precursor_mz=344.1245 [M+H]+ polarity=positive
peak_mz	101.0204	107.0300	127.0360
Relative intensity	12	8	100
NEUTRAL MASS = 343.1166
FORMULA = C15H19F2N3O2S
FRAGMENTS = 127.0360 C7H5F2+
RDBE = 7
SMILES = CCN(Cc1ccc(F)c(F)c1)S(=O)(=O)c1cn(C(C)C)cn1
NAME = N-[(3,4-difluorophenyl)methyl]-N-ethyl-1-(propan-2-yl)-1H-imidazole-4-sulfonamide
INSTRUMENT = Bruker timsTOF Pro 2
COLLISION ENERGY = 60 eV
CCS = 170.3
